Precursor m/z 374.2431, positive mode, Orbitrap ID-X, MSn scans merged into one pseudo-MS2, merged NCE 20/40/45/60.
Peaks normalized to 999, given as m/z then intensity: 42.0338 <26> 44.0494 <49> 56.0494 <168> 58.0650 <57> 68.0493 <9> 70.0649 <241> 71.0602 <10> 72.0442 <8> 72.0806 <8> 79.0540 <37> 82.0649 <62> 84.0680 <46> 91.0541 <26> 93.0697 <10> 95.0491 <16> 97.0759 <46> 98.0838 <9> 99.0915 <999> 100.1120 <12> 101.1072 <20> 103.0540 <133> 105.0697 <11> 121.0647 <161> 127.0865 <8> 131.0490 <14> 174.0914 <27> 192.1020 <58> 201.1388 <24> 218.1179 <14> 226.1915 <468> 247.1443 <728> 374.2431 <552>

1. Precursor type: [M+H]+
2. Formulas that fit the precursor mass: C16H31F4N3O2 (+1.6 ppm), C21H31N3O3 (-1.9 ppm), C12H33FN7O3P (-2.2 ppm), C16H34F3N3OS (-4.4 ppm); 16 CHNOPSFCl formulas within 5 ppm
3. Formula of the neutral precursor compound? C21H31N3O3
4. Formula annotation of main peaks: 247.1443 C14H19N2O2+, 226.1915 C12H24N3O+, 99.0915 C5H11N2+
5. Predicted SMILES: O=C(CN1CCN(C(=O)C(O)Cc2ccccc2)CC1)N1CCCCCC1
